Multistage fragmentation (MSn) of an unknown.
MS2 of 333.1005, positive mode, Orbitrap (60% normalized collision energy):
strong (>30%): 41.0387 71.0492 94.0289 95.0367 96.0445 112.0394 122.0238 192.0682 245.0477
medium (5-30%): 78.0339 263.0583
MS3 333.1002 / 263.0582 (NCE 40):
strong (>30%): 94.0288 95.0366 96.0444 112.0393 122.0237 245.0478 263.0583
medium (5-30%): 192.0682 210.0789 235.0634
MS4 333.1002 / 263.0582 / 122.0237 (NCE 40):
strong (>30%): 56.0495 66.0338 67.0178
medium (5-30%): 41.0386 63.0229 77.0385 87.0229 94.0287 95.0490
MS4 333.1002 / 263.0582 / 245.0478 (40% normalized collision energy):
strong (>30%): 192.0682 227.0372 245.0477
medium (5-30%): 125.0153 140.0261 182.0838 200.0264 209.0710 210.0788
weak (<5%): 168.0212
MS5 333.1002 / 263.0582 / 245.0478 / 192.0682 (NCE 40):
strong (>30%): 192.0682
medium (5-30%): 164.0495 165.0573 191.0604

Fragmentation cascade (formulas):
C17H18ClN2O3+, minus C4H6O gives C13H12ClN2O2+, minus C7H8ClN gives C6H4NO2+
C17H18ClN2O3+, minus C4H6O gives C13H12ClN2O2+, minus H2O gives C13H10ClN2O+, minus ClH2O gives C13H8N2+
1. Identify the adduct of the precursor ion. [M+H]+
2. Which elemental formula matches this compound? C17H17ClN2O3
3. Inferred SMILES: Cc1ccc(Cl)cc1NC(=O)c1ccnc(OC2CCOC2)c1
4. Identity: N-(5-chloro-2-methylphenyl)-2-(oxolan-3-yloxy)pyridine-4-carboxamide
